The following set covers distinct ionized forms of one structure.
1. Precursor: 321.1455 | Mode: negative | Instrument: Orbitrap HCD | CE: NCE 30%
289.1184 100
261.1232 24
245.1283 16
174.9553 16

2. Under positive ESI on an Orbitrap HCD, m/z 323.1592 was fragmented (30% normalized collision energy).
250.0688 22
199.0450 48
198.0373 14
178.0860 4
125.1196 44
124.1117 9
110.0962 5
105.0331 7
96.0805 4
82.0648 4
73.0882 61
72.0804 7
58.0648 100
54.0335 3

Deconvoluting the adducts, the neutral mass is 322.1528 from 321.1455 as [M-H]-, 322.1519 from 323.1592 as [M+H]+.
Formula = C16H22N2O5
Fragments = from the [M-H]- precursor, 289.1184 C15H17N2O4-; 261.1232 C14H17N2O3-
Smiles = COC(=O)CCCNC(=O)c1ccnc(OC2CCOCC2)c1
